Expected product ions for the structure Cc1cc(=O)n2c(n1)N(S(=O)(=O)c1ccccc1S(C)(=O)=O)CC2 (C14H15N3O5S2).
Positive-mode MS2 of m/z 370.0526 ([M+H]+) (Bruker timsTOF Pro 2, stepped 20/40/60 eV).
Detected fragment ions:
{"ms2": [[81.0349, 14], [91.0555, 3], [108.0565, 3, "C5H6N3+"], [109.0292, 21], [150.0671, 17, "C7H8N3O+"], [152.0828, 27, "C7H10N3O+"], [218.9785, 50, "C7H7O4S2+"], [226.0982, 8], [370.0531, 100, "C14H16N3O5S2+"]]}
CCS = 173.0
